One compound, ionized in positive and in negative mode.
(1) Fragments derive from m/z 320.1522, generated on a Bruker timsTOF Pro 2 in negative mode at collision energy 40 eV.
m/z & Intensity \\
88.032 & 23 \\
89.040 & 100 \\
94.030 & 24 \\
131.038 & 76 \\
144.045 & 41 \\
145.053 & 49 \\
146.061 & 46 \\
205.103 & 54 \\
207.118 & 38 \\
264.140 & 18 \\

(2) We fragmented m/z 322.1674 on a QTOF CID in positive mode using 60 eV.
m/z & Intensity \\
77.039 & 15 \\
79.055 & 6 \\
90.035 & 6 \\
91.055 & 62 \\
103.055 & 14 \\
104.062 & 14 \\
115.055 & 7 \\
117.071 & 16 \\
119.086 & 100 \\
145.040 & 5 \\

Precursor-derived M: 321.1595 from 320.1522 as [M-H]-, 321.1601 from 322.1674 as [M+H]+.
Question: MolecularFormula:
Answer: C18H19N5O
Question: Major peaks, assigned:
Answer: from the [M+H]+ precursor, 119.086 C9H11+; 117.071 C9H9+; 104.062 C8H8+; 91.055 C7H7+; 77.039 C6H5+
Question: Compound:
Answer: N-[(2,4-dimethylphenyl)methyl]-N-methyl-4-(1H-1,2,3,4-tetrazol-5-yl)benzamide
Question: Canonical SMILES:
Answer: Cc1ccc(CN(C)C(=O)c2ccc(-c3nnn[nH]3)cc2)c(C)c1
